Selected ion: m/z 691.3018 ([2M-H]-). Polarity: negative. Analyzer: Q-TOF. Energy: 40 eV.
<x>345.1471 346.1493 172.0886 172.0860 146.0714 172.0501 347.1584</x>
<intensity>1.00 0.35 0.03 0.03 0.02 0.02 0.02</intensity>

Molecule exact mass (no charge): 346.1542
What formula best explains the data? C19H18N6O
Give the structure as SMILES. N#Cc1ccc(C(=O)N2CCN(Cc3nc4ccccc4[nH]3)CC2)nc1
